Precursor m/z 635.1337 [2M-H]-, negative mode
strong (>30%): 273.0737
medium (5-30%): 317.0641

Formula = C12H18N2O4S2
Fragments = 273.0737 C11H17N2O2S2-
Smiles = CCc1ncc(S(=O)(=O)N2CC(C(=O)O)CCC2C)s1
Name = 1-[(2-ethyl-1,3-thiazol-5-yl)sulfonyl]-6-methylpiperidine-3-carboxylic acid
Instrument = Bruker timsTOF Pro 2
Collision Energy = 40 eV
Ccs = 233.1
